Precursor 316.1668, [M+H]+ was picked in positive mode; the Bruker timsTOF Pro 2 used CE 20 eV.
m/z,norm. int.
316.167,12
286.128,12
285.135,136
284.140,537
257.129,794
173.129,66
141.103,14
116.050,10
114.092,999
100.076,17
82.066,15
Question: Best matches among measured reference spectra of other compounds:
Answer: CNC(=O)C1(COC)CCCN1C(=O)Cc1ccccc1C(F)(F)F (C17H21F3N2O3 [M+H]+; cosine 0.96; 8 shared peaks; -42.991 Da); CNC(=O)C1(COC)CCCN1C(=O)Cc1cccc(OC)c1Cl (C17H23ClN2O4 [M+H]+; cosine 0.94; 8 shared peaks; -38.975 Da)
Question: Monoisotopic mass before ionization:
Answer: 315.1583
Question: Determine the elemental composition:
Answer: C17H21N3O3
Question: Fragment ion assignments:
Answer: 284.140 C16H18N3O2+; 257.129 C15H17N2O2+; 114.092 C6H12NO+
Question: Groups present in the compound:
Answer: amide; methoxy; nitrile; benzene ring; pyrrolidine
Question: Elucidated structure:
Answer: CNC(=O)C1(COC)CCCN1C(=O)Cc1ccc(C#N)cc1
